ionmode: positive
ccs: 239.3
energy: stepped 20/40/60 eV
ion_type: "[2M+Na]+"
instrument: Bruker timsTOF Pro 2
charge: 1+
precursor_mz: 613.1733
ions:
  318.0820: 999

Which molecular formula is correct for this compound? C12H17N5S2. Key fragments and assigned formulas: 318.0820 C12H17N5NaS2+.
